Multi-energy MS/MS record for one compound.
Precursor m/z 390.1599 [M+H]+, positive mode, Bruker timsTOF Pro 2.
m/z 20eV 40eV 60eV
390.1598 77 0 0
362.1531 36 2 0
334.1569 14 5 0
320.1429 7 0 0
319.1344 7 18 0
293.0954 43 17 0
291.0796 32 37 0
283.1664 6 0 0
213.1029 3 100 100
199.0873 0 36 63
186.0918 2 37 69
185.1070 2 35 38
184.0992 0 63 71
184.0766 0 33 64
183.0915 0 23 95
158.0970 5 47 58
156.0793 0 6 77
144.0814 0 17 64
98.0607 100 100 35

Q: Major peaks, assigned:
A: 183.0915 C12H11N2+; 98.0607 C5H8NO+
Q: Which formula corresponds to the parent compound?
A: C18H23N5O3S
Q: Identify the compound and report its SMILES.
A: Cc1c(C(=O)N2CCCC2)nnn1-c1cccc2c1CCN(S(C)(=O)=O)C2
